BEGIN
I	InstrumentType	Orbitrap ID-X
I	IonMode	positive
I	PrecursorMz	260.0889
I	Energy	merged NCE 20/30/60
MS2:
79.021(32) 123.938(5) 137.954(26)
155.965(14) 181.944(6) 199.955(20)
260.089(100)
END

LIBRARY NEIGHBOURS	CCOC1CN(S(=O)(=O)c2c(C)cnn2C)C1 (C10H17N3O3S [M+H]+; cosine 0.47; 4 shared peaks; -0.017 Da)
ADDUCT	[M+Na]+
NEUTRAL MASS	237.1001
CANDIDATE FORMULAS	C10H17F2NOS (-0.9 ppm), C7H16ClN5O2 (+1.8 ppm), C12H15NO4 (-1.8 ppm); 5 CHNOPSFCl formulas within 5 ppm
FORMULA	C12H15NO4
PRECURSOR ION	C12H15NNaO4+
